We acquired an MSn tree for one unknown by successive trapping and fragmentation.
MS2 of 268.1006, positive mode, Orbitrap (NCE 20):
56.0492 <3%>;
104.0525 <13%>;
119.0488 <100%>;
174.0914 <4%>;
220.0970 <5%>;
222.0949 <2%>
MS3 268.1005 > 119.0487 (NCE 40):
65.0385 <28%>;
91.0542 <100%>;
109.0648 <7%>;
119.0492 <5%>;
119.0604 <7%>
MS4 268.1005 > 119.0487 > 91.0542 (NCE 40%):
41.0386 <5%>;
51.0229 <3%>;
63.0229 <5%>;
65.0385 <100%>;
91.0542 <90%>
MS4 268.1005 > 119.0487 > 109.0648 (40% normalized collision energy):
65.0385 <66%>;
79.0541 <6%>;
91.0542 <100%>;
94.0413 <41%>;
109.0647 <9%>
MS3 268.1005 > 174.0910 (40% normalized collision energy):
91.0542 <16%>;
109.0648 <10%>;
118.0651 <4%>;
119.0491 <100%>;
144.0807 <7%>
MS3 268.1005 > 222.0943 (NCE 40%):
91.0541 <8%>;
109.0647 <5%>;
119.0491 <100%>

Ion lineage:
C13H18NO3S+ -(C5H11NO2S)-> C8H7O+ -(CO)-> C7H7+
C13H18NO3S+ -(C2H6O2S)-> C11H12NO+
C13H18NO3S+ -(CH2O2)-> C12H16NOS+
What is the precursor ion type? [M+H]+
Predicted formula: C13H17NO3S
Suggested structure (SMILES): CSCCC(NC(=O)c1ccc(C)cc1)C(=O)O
